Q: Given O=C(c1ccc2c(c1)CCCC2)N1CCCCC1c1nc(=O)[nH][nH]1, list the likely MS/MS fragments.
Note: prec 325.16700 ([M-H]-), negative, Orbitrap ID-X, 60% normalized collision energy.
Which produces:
41.99830	100	CNO-
94.06617	8	C6H8N-
97.02818	3	C3H3N3O-
138.06757	2	C6H8N3O-
150.06743	24	C7H8N3O-
174.09273	7	C11H12NO-
184.01961	2
